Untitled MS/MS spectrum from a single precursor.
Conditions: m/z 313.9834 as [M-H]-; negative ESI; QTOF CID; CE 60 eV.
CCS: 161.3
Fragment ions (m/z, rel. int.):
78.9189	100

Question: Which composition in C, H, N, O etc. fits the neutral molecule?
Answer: C12H11BrFNO3
Question: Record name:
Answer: (2R)-1-(3-bromo-5-fluorobenzoyl)pyrrolidine-2-carboxylic acid
Question: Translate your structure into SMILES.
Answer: c1(Br)cc(F)cc(C(=O)N2CCCC2C(=O)O)c1
